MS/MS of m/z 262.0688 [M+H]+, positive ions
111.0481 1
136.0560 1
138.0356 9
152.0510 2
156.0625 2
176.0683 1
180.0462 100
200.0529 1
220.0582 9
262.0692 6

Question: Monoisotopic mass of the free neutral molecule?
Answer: 261.0613
Question: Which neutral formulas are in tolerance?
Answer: C7H16ClNO7 (0.0 ppm), C6H16FN3O3S2 (-0.7 ppm), C11H10F3NO3 (+0.9 ppm), C9H7N7O3 (+1.9 ppm), C11H16ClNO2S (+9.6 ppm); 27 CHNOPSFCl formulas within 10 ppm
Question: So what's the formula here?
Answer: C11H10F3NO3
Question: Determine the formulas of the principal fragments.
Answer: 220.0582 C9H9F3NO2+
Question: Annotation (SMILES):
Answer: O=C(OCC(F)F)c1ccc(F)c(NC(C)=O)c1
Question: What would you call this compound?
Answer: 2,2-difluoroethyl 3-acetamido-4-fluorobenzoate
Question: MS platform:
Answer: Bruker timsTOF Pro 2
Question: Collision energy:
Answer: 20 eV
Question: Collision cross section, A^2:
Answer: 158.6
